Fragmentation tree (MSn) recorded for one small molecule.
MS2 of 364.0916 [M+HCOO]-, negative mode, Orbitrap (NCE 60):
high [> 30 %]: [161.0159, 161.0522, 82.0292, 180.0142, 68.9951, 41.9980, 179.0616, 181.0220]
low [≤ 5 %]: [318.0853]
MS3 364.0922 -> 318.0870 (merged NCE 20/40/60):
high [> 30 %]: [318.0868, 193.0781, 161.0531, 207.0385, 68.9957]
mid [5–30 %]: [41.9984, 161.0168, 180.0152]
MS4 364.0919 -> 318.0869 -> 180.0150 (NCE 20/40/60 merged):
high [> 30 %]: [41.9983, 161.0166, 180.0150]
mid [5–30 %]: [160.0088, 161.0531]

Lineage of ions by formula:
C14H14F4N3O4- -(CH2O2)-> C13H12F4N3O2- -(C8H9FN)-> C5H3F3N2O2-
Proposed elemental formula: C13H13F4N3O2
Q: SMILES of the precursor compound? O=C(CN1CCN(c2ccc(F)cc2)C1=O)NCC(F)(F)F
